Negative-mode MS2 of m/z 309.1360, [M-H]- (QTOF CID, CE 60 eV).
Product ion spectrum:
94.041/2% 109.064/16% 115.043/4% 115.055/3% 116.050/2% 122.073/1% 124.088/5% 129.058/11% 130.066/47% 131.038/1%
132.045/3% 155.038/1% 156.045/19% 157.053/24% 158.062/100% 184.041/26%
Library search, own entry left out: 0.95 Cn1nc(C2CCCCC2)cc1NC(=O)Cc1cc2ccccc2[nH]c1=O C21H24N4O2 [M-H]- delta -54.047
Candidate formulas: C17H18N4O2 (+1.0 ppm), C16H23ClN2O2 (-4.9 ppm), C10H23N4O5P (+8.6 ppm); 32 CHNOPSFCl formulas within 10 ppm
Which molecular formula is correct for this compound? C17H18N4O2
Elucidated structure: CCc1cc(NC(=O)Cc2cc3ccccc3[nH]c2=O)n(C)n1
